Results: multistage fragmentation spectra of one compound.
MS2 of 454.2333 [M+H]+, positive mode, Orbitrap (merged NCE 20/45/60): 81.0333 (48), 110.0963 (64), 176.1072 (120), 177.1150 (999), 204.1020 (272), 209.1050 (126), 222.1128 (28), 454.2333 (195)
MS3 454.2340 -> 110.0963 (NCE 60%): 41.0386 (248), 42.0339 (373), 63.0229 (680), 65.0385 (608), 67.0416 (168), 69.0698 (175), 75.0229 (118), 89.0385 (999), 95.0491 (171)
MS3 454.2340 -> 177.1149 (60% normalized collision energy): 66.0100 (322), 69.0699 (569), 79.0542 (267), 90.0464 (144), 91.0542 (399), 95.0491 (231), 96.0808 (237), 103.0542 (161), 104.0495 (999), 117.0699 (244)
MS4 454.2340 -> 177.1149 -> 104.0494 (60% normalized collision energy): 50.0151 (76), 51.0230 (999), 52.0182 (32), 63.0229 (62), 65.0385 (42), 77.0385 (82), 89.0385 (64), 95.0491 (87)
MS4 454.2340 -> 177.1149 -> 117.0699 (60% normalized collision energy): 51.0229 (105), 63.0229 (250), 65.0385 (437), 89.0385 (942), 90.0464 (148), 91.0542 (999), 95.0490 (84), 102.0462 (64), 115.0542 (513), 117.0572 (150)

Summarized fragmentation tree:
C25H32N3O5+ -(C14H17N2O4)-> C11H15NO+ -(C4H9O)-> C7H6N+
C25H32N3O5+ -(C14H17N2O4)-> C11H15NO+ -(C2H6NO)-> C9H9+
Formula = C25H31N3O5
Class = Organoheterocyclic compounds > Azoles
Smiles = c1c(-c2nc(-c3cc(C)c(OCC(O)CO)c(CC)c3)no2)cc(C2CCCC2)nc1OC
Name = Cenerimod
